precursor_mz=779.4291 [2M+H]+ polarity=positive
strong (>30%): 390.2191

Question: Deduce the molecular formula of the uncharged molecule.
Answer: C21H28FN3O3
Question: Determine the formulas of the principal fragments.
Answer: 390.2191 C21H29FN3O3+
Question: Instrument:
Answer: Bruker timsTOF Pro 2
Question: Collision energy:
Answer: 20 eV
Question: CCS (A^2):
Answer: 275.1
